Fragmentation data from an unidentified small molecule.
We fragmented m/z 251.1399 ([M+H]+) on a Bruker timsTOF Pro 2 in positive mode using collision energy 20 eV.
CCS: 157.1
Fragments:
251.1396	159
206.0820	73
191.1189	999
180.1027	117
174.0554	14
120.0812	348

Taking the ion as [M+H]+, the neutral mass is 251.1399 - 1.0073 = 250.1326 Da.
Tolerance 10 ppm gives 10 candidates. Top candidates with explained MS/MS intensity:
C13H18N2O3 +3.5 ppm, 99%
C11H15FN6 -6.4 ppm, 22%
C8H19ClN6O +6.9 ppm, 72%
C7H19N6O2P +7.6 ppm, 94%
Fragment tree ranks C13H18N2O3 first (+3.5 ppm, RDBE 6).
Candidate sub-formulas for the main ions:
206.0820 C11H12NO3+, loss of dimethylamine or ethylamine (C2H7N)
191.1189 C11H15N2O+, loss of C2H4O2
180.1027 C10H14NO2+, loss of C3H5NO
120.0812 C8H10N+, loss of C5H9NO3
Each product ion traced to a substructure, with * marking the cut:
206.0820 *C(=O)c1ccc(C)c(NCC(=O)OC)c1
191.1189 *CNc1cc(C(=O)NCC)ccc1C
180.1027 *c1ccc(C)c(NCC(=O)OC)c1
120.0812 *CNc1cc(*)ccc1C
Verdict: CCNC(=O)c1ccc(C)c(NCC(=O)OC)c1 (formula C13H18N2O3).
